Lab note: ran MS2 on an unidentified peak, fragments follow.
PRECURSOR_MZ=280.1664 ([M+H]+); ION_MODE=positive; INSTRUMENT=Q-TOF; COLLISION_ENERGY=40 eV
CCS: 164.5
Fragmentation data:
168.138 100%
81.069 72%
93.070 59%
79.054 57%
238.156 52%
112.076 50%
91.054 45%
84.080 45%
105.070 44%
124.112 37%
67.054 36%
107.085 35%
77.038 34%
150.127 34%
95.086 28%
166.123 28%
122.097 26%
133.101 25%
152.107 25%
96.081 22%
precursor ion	C14H22N3O3+
fragments	168.138 C10H18NO+, 93.070 C7H9+, 81.069 C6H9+
formula	C14H21N3O3
rdbe	6
smiles	Cc1nc(C(=O)N2CCCC(C3CCOCC3)C2)no1
